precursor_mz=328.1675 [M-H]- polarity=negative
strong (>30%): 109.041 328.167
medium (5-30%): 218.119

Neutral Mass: 329.1739
Formula: C18H23N3O3
Precursor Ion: C18H22N3O3-
Smiles: O=C(CNC(=O)C12CC3CC(CC(C3)C1)C2)Nc1ncccc1O
Instrument: Bruker timsTOF Pro 2
Collision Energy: 20 eV
Ccs: 183.2
